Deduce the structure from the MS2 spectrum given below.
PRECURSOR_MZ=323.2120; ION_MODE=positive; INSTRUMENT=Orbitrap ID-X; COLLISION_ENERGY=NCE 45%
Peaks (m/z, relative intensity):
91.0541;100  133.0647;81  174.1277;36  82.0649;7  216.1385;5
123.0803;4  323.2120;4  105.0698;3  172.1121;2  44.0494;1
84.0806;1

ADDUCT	[M+H]+
FORMULA	C21H26N2O
GROUPS	amide; tertiary amine; benzene ring; piperidine
SMILES	c1c(C)cc(C)cc1C(=O)NC1CCN(Cc2ccccc2)CC1
